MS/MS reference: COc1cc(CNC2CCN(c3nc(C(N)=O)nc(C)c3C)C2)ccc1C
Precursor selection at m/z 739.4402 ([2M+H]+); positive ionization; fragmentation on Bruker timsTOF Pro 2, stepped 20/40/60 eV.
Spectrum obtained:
(370.224,100%);
(135.081,12%);
(236.152,4%);
(234.134,2%)
CCS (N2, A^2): 262.8
